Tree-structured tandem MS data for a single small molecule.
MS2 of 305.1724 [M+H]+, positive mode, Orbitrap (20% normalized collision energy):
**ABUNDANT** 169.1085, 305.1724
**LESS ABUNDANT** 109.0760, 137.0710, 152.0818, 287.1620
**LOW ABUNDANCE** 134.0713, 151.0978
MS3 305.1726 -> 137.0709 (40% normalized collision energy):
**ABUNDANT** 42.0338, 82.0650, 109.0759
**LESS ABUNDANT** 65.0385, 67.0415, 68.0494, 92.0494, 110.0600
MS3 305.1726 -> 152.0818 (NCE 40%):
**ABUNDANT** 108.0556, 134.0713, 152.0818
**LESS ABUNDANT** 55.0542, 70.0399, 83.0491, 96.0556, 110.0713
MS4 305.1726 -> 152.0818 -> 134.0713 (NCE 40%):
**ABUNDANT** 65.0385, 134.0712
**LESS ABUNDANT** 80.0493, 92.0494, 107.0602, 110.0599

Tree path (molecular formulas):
C14H21N6O2+ -(C7H12N4O)-> C7H9N2O+
C14H21N6O2+ -(C7H11N3O)-> C7H10N3O+ -(H2O)-> C7H8N3+
What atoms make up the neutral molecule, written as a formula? C14H20N6O2
Report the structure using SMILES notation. Cc1cc(C)n(CC(=O)NCC2CCC(c3ncn[nH]3)O2)n1
